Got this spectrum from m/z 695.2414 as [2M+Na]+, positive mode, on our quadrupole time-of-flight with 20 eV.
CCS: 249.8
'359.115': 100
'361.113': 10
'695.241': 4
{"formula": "C15H20N4O3S", "precursor_ion": "C30H40N8NaO6S2+", "rdbe": "8"}
